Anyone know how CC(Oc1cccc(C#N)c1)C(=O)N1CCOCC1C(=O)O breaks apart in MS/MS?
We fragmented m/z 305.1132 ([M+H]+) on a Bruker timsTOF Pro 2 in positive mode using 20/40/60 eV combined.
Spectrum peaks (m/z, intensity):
below 5% at m/z 75.0235	112.0760	119.0496	128.0498	130.0397.
5-30% at m/z 91.0550	116.0498	117.0573	118.0656	158.0818	305.1143.
above 30% of base peak at m/z 86.0605	102.0341	132.0661	146.0607	259.1082.
CCS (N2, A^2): 171.4
